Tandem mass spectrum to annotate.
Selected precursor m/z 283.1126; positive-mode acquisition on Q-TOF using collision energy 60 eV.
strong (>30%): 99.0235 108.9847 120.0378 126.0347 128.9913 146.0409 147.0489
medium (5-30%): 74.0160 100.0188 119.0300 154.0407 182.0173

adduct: [M+H]+
formula: C13H16ClFN4
smiles: CC(C)(C)NCc1cn(-c2cc(F)cc(Cl)c2)nn1
